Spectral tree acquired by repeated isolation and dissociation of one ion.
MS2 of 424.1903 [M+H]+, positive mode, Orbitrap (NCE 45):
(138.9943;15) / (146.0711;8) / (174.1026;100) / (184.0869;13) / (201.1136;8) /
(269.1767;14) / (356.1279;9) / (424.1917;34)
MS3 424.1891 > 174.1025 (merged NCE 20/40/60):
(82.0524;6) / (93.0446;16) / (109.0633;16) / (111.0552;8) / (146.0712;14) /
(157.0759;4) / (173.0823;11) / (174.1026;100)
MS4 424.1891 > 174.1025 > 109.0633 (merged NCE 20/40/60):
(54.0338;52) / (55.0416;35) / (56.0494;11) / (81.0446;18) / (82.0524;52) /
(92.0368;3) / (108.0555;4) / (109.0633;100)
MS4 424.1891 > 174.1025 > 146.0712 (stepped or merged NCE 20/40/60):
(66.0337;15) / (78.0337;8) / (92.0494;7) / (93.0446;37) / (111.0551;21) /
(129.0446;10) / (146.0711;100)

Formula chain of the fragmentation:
C23H27ClN5O+ -(C13H15ClN2O)-> C10H12N3+ -(C2H4)-> C8H8N3+
Question: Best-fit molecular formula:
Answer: C23H26ClN5O
Question: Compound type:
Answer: Organoheterocyclic compounds / Piperidines
Question: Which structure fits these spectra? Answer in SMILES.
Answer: O=C(c1ccccc1Cl)N1CCC2(CC1)Nc1cccnc1N=C2NC1CCCC1
Question: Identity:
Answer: 1-(2-CHLOROBENZOYL)-N-CYCLOPENTYL-1'H-SPIRO[PIPERIDINE-4,2'-PYRIDO[2,3-B]PYRAZIN]-3'-AMINE
